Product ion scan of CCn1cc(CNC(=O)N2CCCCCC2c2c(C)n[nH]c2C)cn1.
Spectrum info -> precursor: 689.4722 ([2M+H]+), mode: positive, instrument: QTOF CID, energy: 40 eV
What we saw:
	98.097,31 <C6H12N+>
	109.077,3 <C6H9N2+>
	249.172,24 <C13H21N4O+>
	345.241,100 <C18H29N6O+>
CCS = 261.4
